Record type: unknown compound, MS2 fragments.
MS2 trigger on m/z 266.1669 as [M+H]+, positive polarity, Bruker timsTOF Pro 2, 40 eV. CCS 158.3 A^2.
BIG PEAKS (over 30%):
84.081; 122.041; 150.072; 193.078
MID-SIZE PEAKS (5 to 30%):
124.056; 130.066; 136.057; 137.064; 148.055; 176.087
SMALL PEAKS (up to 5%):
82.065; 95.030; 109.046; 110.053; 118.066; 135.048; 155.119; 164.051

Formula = C14H20FN3O
Smiles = CCNC(=O)N1CCC(Nc2ccccc2F)CC1
